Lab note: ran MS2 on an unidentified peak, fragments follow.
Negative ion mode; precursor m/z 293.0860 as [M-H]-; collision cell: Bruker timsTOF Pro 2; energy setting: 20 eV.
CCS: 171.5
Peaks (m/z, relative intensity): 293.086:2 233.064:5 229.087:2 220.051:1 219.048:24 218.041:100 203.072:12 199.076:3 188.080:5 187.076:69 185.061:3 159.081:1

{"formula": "C15H18O4S", "smiles": "c1(=O)cc(CSCC(O)CO)c2ccc(CC)cc2o1"}
